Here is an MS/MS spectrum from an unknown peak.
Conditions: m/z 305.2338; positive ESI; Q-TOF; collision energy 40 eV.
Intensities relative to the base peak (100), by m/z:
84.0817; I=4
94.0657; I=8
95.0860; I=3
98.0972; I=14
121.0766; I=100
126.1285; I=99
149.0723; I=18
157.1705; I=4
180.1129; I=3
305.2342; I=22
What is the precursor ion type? [M+H]+
Which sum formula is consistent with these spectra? C17H28N4O
SMILES: [nH]1ncc2c1CCC(C(=O)N(C)CCC1CCCCN1C)C2
